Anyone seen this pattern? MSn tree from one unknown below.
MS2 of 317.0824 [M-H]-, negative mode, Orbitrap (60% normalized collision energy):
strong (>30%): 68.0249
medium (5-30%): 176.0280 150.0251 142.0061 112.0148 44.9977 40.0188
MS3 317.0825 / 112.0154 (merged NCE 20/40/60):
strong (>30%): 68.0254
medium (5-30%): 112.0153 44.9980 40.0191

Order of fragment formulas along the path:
C13H13N6O2S-, minus C10H11N3S gives C3H2N3O2-
1. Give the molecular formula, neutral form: C13H14N6O2S
2. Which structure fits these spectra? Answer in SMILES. O=C(O)c1cn(CCNc2ncnc3sc(CC)cc23)nn1
